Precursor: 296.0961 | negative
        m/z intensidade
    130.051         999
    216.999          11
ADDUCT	[M-H]-
CANDIDATE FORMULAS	C14H19NO4S (-0.3 ppm), C10H18F2N3O3P (-6.8 ppm), C10H12F5N5 (+7.0 ppm), C12H18F3NO2S (+7.9 ppm), C13H22Cl2FNO (-9.7 ppm); 32 CHNOPSFCl formulas within 10 ppm
FORMULA	C14H19NO4S
PRECURSOR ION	C14H18NO4S-
FRAGMENTS	130.051 C5H8NO3-
SMILES	Cc1ccc(CCCC(=O)N2CCOC(C(=O)O)C2)s1
NAME	4-[4-(5-methylthiophen-2-yl)butanoyl]morpholine-2-carboxylic acid
INSTRUMENT	Bruker timsTOF Pro 2
COLLISION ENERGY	60 eV
CCS	183.9
